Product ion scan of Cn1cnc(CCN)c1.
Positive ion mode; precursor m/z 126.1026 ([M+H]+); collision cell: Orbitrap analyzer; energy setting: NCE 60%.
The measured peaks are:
(68.049 | 100)
(67.041 | 78)
(109.076 | 57) "C6H9N2+"
(41.039 | 53)
(42.034 | 43) "C2H4N+"
(81.045 | 26) "C4H5N2+"
(82.065 | 22)
(56.049 | 17)
(55.054 | 13)
(96.068 | 13) "C5H8N2+"
(81.057 | 11)
(97.076 | 10) "C5H9N2+"
(80.049 | 10) "C5H6N+"
(94.052 | 9) "C5H6N2+"
(54.034 | 7)
(65.038 | 7)
